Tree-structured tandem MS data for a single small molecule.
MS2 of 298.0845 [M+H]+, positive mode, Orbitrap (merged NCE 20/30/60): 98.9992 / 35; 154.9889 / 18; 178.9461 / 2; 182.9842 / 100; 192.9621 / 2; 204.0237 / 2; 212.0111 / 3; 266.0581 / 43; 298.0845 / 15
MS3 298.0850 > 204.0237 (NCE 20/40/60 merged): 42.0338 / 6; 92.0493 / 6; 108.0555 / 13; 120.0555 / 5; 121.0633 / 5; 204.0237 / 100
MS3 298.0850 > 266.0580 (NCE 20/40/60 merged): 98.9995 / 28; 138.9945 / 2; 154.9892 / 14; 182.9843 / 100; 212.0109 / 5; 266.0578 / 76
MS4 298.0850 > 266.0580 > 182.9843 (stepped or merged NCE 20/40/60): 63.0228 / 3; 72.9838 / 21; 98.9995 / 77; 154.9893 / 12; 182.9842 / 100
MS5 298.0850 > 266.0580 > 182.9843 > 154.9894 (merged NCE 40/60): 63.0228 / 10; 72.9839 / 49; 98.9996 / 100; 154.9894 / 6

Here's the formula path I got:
C14H17ClNO4+ -(CH4O)-> C13H13ClNO3+ -(C5H9N)-> C8H4ClO3+ -(CO)-> C7H4ClO2+
Q: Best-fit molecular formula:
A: C14H16ClNO4
Q: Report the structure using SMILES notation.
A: COC1CCN(C(=O)c2ccc(C(=O)O)cc2Cl)CC1
